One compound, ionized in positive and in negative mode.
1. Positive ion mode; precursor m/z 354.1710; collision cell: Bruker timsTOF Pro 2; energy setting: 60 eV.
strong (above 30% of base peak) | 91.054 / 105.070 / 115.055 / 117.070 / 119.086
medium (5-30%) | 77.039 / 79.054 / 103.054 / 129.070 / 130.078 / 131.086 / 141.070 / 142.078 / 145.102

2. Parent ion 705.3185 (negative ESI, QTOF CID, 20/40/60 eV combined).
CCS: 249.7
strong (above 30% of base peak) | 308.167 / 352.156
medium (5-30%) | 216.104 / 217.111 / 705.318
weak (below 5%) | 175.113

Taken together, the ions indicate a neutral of 353.1637 from 354.1710 as [M+H]+, 353.1629 from 705.3185 as [2M-H]-.
{"formula": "C21H23NO4", "fragments": "from the [2M-H]- precursor, 352.156 C21H22NO4-; 308.167 C20H22NO2-; 217.111 C13H15NO2-; 216.104 C13H14NO2-; 175.113 C12H15O-", "name": "2-{3-[4-(4-methylphenyl)oxane-4-amido]phenyl}acetic acid", "smiles": "Cc1ccc(C2(C(=O)Nc3cccc(CC(=O)O)c3)CCOCC2)cc1"}
